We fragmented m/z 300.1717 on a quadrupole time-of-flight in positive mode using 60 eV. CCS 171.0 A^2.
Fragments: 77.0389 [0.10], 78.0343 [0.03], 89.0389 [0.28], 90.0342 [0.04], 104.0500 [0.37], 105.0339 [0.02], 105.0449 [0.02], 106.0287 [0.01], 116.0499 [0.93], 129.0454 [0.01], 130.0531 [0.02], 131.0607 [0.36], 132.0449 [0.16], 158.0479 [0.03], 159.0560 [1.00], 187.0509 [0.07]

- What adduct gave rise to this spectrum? [M+H]+
- Top-ranked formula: C17H21N3O2
- Structure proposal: CC1CCCN(C(=O)c2cccc(-n3cc[nH]c3=O)c2)CC1
